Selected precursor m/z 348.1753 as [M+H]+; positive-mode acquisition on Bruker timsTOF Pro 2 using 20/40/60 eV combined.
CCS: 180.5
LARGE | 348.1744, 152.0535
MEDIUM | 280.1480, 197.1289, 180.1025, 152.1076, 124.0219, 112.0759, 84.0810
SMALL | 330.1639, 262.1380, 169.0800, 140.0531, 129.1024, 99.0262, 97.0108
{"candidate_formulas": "C15H24ClF2N5 (-2.3 ppm), C18H25N3O2S (+3.7 ppm), C13H26ClN7S (+6.1 ppm), C15H23F2N3O4 (+6.8 ppm), C11H26FN3O8 (-6.8 ppm); 47 CHNOPSFCl formulas within 10 ppm", "formula": "C18H25N3O2S", "fragments": "280.1480 C14H22N3OS+, 180.1025 C10H14NO2+, 152.0535 C8H10NS+, 112.0759 C6H10NO+, 84.0810 C5H10N+", "smiles": "O=C(NCCc1nc(C2CC2)cs1)C1CCCN(C(=O)C2CC2)C1"}
